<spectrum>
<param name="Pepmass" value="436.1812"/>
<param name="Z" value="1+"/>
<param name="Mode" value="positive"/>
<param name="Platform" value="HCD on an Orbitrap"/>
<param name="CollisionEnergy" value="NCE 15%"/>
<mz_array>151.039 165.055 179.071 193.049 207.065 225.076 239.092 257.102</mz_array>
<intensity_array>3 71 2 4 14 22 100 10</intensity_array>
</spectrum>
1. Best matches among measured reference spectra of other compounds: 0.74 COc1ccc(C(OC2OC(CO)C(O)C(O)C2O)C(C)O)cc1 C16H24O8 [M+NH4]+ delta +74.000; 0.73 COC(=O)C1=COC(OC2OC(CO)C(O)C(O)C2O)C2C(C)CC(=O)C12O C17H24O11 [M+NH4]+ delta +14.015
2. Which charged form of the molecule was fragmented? [M+NH4]+
3. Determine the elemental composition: C18H26O11
4. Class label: Prenol lipids / Terpene glycosides
5. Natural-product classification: Terpenoids > Monoterpenoids > Secoiridoid monoterpenoids
6. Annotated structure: CC=C1C(OC2OC(CO)C(O)C(O)C2O)OC=C(C(=O)OC)C1CC(=O)OC
7. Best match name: oleoside dimethyl ester
8. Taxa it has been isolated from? Fraxinus excelsior, Ligustrum lucidum, Olea europaea, Jasminum polyanthum and 4 more
